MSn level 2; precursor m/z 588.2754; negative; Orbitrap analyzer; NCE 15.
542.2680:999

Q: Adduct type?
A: [M+HCOO]-
Q: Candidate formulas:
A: C27H35F2N7O3 (+0.5 ppm), C25H40F2N5O4P (-2.6 ppm), C23H42N7O4PS (+2.8 ppm), C20H41N5O12 (+3.7 ppm); 121 CHNOPSFCl formulas within 5 ppm
Q: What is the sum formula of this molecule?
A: C27H35F2N7O3
Q: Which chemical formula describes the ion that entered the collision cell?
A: C28H36F2N7O5-
Q: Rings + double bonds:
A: 13
Q: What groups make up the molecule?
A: amide; lactam; methoxy; tertiary amine; aniline nitrogen; benzene ring; piperidine
Q: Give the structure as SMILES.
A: COc1cc(C(=O)NC2CCN(C)CC2)ccc1Nc1ncc2c(n1)N(C1CCCC1)CC(F)(F)C(=O)N2C
